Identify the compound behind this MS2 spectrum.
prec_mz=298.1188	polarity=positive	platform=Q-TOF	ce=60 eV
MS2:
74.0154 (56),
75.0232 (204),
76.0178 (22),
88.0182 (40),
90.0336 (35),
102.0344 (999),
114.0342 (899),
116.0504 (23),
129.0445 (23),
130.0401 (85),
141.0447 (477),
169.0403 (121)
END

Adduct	[M+H]+
Formula	C16H15N3O3
Smiles	CN(C(=O)c1cc(-c2cccc(C#N)c2)no1)C1CC(O)C1
